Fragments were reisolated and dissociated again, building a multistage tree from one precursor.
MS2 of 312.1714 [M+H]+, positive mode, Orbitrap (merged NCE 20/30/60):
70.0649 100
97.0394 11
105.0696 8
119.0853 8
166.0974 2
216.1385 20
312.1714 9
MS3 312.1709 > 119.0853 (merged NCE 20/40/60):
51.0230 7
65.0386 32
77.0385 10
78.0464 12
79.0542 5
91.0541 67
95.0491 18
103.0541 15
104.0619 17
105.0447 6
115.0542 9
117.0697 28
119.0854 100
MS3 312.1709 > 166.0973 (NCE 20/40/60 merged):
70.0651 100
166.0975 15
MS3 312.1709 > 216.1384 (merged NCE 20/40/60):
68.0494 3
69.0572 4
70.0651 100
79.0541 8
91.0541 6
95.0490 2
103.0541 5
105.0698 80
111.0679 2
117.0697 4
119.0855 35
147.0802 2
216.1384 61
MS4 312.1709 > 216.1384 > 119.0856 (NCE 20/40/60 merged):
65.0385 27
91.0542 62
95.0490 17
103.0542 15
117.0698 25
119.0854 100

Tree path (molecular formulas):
C18H22N3O2+ -(C9H11N3O2)-> C9H11+
C18H22N3O2+ -(C10H10O)-> C8H12N3O+
C18H22N3O2+ -(C4H4N2O)-> C14H18NO+ -(C5H7NO)-> C9H11+
{"formula": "C18H21N3O2", "smiles": "C(Cc1cccc(C)c1)C(=O)N1CCC(Oc2ncccn2)C1"}
